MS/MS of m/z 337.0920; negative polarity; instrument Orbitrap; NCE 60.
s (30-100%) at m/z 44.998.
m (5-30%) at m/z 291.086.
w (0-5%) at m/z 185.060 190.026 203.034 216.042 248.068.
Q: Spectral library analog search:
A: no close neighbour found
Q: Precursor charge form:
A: [M+HCOO]-
Q: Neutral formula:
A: C15H16O6
Q: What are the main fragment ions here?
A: 291.086 C15H15O6-, 248.068 C13H12O5-, 44.998 CHO2-
Q: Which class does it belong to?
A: Organoheterocyclic compounds > Benzopyrans > 2-benzopyrans
Q: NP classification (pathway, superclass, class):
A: Shikimates and Phenylpropanoids; Coumarins; Isocoumarins
Q: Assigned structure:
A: C1(O)C=C2c3cc(OC)cc(O)c3C(=O)OC2(C)CC1O
Q: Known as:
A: Altenuene
Q: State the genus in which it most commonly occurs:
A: Alternaria
